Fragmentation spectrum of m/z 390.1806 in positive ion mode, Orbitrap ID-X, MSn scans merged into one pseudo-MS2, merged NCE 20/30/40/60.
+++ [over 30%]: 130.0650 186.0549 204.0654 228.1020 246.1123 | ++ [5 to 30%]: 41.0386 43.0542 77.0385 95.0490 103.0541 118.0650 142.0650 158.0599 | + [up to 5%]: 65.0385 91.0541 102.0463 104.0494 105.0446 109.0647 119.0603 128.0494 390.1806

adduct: [M+H]+
neutral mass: 389.1739
formula: C23H23N3O3
fragments: 158.0599 C10H8NO+, 142.0650 C10H8N+, 130.0650 C9H8N+, 103.0541 C8H7+, 77.0385 C6H5+
rdbe: 14
smiles: CCCn1cc(-c2nc(-c3ccccc3OCC)no2)c(=O)c2cc(C)ccc21
